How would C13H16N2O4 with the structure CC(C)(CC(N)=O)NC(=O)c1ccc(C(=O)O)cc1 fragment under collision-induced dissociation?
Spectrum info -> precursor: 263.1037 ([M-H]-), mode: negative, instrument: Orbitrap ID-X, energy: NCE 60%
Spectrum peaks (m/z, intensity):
41.998 100 CNO-
58.029 75 C2H4NO-
119.050 18
41.003 14 C2HO-
120.045 4 C7H6NO-
160.076 3 C10H10NO-
